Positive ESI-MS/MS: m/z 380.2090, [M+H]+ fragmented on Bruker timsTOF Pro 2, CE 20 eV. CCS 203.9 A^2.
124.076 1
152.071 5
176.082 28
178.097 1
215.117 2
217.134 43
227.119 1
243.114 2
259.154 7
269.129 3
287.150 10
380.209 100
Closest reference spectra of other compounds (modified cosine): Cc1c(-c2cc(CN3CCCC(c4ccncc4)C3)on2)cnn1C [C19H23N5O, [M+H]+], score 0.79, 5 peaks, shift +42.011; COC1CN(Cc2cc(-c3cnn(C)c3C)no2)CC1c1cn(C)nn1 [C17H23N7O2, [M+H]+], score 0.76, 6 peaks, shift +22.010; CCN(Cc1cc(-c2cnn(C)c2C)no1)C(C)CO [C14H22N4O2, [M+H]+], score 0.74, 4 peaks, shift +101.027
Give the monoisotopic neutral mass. 379.2008
Formula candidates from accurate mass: C21H25N5O2 (+2.4 ppm), C15H27F2N5O4 (-3.7 ppm), C18H29ClF3N3 (+4.0 ppm), C18H35ClNO3P (-6.8 ppm); 43 CHNOPSFCl formulas within 10 ppm
Molecular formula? C21H25N5O2
What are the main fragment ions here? 287.150 C15H19N4O2+, 259.154 C14H19N4O+, 217.134 C13H17N2O+, 176.082 C9H10N3O+
rdbe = 12
Structural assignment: Cc1c(-c2cc(CN3CCCC(C(=O)Nc4ccccc4)C3)on2)cnn1C
Which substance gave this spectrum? 1-{[3-(1,5-dimethyl-1H-pyrazol-4-yl)-1,2-oxazol-5-yl]methyl}-N-phenylpiperidine-3-carboxamide
